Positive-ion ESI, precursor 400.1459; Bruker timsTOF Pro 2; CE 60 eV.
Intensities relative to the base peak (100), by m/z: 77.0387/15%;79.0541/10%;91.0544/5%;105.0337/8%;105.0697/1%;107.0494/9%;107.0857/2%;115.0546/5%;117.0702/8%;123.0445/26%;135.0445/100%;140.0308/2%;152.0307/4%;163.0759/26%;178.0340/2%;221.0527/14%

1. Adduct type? [M+H]+
2. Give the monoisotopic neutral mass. 399.1394
3. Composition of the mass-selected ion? C21H20F2N3O3+
4. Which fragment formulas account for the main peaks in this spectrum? 221.0527 C11H7F2N2O+; 135.0445 C8H7O2+; 123.0445 C7H7O2+; 117.0702 C9H9+; 107.0494 C7H7O+; 105.0337 C7H5O+; 79.0541 C6H7+; 77.0387 C6H5+
5. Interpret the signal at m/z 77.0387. C6H5+
6. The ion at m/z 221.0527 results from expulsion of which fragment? C10H13NO2
7. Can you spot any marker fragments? 107.0494 = hydroxybenzyl; 91.0544 = benzyl/tropylium; 77.0387 = phenyl
8. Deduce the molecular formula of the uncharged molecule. C21H19F2N3O3
9. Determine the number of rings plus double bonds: 13
10. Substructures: amide; benzene ring; pyrazole; aryl fluoride
11. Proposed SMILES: Cc1cc(C(=O)NCc2ccc3c(c2)OCCCO3)nn1-c1c(F)cccc1F
